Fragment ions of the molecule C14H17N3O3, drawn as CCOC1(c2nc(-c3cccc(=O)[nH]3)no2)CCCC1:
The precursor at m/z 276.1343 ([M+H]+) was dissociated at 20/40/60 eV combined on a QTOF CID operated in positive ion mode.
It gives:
130.050=15.0%
179.031=6.1%
200.125=4.7%
230.090=100.0% C12H12N3O2+
